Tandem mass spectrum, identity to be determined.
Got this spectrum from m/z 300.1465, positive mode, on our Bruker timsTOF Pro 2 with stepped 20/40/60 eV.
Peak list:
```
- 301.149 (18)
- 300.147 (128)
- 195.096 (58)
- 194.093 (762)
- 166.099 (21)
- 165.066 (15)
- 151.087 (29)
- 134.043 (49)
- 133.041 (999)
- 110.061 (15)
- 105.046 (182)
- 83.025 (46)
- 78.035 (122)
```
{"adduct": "[M+H]+", "formula": "C15H17N5O2", "smiles": "Cc1noc(C2CCCN(C(=O)c3cc(C#N)cn3C)C2)n1"}
